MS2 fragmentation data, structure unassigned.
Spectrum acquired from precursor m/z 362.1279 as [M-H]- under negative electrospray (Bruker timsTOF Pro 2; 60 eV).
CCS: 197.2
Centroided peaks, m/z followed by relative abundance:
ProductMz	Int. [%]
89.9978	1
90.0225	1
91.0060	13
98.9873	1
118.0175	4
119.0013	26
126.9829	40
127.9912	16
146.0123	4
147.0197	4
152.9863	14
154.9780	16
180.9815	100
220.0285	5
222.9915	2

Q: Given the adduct [M-H]-, what is the neutral mass? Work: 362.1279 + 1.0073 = 363.1352 Da.
Elemental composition C18H22ClN3O3 (+0.6 ppm, RDBE 9), picked from 85 formulas within 10 ppm.
Going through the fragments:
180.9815 C7H2ClN2O2-, loss of C11H19NO
154.9780 C6H2ClNO2-, loss of C12H19N2O
152.9863 C6H2ClN2O-, loss of C12H19NO2
127.9912 C5H3ClNO-, loss of C13H18N2O2
126.9829 C5H2ClNO-, loss of C13H19N2O2
The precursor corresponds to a C18H22ClN3O3 species with structure CCc1onc(C)c1NC(=O)c1cnc(OC2CCCCC2)c(Cl)c1.
